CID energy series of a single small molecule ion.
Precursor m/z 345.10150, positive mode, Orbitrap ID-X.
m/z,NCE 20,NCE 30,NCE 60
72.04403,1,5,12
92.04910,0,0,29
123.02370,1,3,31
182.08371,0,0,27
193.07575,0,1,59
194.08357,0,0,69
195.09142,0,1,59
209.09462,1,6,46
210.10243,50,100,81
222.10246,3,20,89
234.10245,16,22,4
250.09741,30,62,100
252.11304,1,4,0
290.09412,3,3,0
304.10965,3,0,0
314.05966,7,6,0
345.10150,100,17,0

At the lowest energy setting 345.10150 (C16H17N4O3S+) is the base peak; at the highest, 250.09741 (C15H12N3O+) is.
Adduct: [M+H]+. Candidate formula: C16H16N4O3S. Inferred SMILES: CNS(=O)(=O)CC(=O)Nc1ccc(-n2ncc3ccccc32)cc1.
